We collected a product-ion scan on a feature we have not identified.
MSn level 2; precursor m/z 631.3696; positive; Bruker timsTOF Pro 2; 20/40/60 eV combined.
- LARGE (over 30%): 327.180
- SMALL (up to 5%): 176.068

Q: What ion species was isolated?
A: [2M+Na]+
Q: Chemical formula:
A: C16H24N4O2
Q: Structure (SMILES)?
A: CCC(C(=O)N(C)c1cccnc1N(C)C)N1CCCC1=O
Q: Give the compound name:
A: N-[2-(dimethylamino)pyridin-3-yl]-N-methyl-2-(2-oxopyrrolidin-1-yl)butanamide
